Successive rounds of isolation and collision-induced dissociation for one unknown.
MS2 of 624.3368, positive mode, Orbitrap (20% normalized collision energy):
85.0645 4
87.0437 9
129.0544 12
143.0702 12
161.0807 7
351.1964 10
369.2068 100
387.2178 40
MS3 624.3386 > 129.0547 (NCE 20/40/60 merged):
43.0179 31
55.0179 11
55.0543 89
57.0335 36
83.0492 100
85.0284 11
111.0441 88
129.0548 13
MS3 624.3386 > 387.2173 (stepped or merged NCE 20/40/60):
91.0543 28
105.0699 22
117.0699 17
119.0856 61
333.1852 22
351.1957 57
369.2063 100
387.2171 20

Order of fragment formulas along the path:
C32H50NO11+ -(C26H41NO8)-> C6H9O3+
C32H50NO11+ -(C9H19NO6)-> C23H31O5+
{"adduct": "[M+NH4]+", "formula": "C32H46O11", "smiles": "COC1C(O)C(C)OC(OC2C=C3C(OC(C)=O)CC4(O)C(CCC5(C)C(C6=CC(=O)OC6)CCC54O)C3(C)CC2)C1O"}
